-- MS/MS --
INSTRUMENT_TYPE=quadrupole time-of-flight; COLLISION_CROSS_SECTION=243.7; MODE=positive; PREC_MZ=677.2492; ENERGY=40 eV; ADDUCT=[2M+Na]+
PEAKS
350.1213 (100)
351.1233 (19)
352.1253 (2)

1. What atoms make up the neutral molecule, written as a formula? C14H16F3N5O
2. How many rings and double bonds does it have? 8
